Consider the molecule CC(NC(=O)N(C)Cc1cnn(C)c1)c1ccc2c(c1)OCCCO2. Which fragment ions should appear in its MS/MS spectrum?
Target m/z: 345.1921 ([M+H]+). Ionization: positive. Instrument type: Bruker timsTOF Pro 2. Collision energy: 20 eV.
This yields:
83.0603 8; 95.0602 7; 126.1028 2; 138.1025 3; 152.0822 4; 163.0759 5; 169.1085 2; 177.0916 100;
195.1243 3; 263.1403 3; 345.1924 73
Ion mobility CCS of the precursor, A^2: 173.1
